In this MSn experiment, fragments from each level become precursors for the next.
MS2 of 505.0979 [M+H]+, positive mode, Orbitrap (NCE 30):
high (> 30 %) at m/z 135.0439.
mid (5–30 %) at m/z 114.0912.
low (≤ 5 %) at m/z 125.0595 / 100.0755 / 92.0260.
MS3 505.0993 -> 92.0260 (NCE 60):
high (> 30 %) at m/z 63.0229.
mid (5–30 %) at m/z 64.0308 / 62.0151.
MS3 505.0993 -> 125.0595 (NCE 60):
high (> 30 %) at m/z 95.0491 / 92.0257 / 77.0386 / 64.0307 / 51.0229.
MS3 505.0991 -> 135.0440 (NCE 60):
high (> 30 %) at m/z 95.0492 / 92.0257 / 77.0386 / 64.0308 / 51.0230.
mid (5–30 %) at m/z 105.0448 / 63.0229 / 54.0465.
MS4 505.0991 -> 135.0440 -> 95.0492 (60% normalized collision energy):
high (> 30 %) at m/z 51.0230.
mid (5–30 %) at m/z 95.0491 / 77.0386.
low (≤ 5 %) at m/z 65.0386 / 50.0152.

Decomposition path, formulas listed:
C23H26IN2O3+ -(C17H22IN2O2)-> C6H4O+
C23H26IN2O3+ -(C15H19IN2O)-> C8H7O2+ -(C2O)-> C6H7O+
Which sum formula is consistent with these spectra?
C23H25IN2O3
Annotation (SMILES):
COc1ccc(C(=O)c2c(C)n(CCN3CCOCC3)c3cc(I)ccc23)cc1
